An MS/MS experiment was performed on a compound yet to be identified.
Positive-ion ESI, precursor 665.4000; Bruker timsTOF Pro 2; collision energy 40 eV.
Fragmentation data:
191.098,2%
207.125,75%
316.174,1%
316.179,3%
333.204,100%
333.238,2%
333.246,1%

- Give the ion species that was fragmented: [2M+H]+
- Formula: C16H24N6O2
- Best-matching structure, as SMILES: CC(C)(C)c1nnc(CN2CCCC(c3cc(C(N)=O)[nH]n3)C2)o1
- So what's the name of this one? 3-{1-[(5-tert-butyl-1,3,4-oxadiazol-2-yl)methyl]piperidin-3-yl}-1H-pyrazole-5-carboxamide
